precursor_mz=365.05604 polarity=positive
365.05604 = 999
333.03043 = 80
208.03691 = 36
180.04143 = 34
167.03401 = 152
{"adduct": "[M+Na]+", "neutral_mass": "342.0674", "candidate_formulas": "C17H14N2O4S (-1.8 ppm), C10H19F4O4PS (-2.8 ppm), C10H14N8O2S2 (-3.8 ppm), C12H17F3N2O2S2 (-4.5 ppm); 57 CHNOPSFCl formulas within 5 ppm", "formula": "C17H14N2O4S", "precursor_ion": "C17H14N2NaO4S+", "smiles": "COC(=O)c1sccc1NC(=O)COc1cccc2cccnc12", "instrument": "Orbitrap ID-X, MSn scans merged into one pseudo-MS2", "collision_energy": "merged NCE 20/30/40/60"}
